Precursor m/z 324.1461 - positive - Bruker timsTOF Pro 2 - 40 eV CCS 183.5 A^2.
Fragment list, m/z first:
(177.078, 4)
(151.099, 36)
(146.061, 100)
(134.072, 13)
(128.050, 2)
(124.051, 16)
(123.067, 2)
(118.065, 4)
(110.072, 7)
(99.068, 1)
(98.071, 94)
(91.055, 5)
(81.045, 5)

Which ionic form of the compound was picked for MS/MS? [M+H]+. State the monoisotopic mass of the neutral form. 323.1382. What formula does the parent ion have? C17H18N5O2+. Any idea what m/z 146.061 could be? C9H8NO+. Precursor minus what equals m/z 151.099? C10H7NO2. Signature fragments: 91.055 = benzyl/tropylium. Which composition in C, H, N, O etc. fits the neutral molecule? C17H17N5O2. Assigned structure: Cc1cc(NC(=O)Cc2ccc3c(c2)NC(=O)C3)n(CCC#N)n1.
